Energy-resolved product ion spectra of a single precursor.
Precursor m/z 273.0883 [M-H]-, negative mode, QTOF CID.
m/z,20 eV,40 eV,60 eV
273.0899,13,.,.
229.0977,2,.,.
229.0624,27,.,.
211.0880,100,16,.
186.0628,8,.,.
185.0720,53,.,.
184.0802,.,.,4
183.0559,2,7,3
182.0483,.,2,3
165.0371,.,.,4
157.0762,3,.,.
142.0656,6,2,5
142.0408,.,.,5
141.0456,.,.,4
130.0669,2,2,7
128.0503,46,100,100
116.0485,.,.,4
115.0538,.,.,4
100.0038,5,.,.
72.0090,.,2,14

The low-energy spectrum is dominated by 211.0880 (C13H11N2O-), the high-energy spectrum by 128.0503 (C9H6N-).
Q: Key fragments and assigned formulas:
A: 229.0624 C12H9N2O3-; 211.0880 C13H11N2O-; 185.0720 C11H9N2O-; 128.0503 C9H6N-; 72.0090 C2H2NO2-
Q: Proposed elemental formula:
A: C14H14N2O4
Q: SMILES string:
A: C(C)(O)C(NC(=O)c1cccc2cccnc12)C(=O)O
